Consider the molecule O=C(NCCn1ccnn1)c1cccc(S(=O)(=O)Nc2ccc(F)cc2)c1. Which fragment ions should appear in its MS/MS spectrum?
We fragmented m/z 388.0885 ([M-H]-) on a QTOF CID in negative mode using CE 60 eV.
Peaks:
276.0499,9
263.0429,24
249.0274,21
172.9955,47
146.0610,16
145.0528,8
110.0416,87
109.0340,100
Ion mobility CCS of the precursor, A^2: 184.7
